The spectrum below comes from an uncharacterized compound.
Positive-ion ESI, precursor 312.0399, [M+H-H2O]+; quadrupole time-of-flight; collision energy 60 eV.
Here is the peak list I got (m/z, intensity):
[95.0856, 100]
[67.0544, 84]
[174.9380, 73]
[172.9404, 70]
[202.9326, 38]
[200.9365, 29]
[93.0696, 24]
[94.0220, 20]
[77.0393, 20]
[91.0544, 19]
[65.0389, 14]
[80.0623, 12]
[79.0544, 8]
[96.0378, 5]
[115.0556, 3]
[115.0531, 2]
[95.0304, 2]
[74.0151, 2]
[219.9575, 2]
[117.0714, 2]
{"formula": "C14H17BrFNO2", "smiles": "CC1(O)CCC(NC(=O)c2ccc(Br)c(F)c2)CC1"}
